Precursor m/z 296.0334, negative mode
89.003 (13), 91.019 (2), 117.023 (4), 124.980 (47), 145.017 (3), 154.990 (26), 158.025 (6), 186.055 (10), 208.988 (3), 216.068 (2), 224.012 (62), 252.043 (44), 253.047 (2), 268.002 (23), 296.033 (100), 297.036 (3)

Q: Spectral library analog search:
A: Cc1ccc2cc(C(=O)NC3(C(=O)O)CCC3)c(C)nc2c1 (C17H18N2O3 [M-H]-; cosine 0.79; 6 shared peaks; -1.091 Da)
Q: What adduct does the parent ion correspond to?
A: [M-H]-
Q: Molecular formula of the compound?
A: C13H12ClNO5
Q: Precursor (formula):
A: C13H11ClNO5-
Q: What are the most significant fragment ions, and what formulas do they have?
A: 252.043 C12H11ClNO3-; 224.012 C10H7ClNO3-; 124.980 C6H2ClO-
Q: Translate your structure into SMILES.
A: O=C(NC1(C(=O)O)CCC1)c1cc(Cl)c2c(c1)OCO2
Q: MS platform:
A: Bruker timsTOF Pro 2
Q: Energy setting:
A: 20/40/60 eV combined
Q: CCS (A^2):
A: 170.7
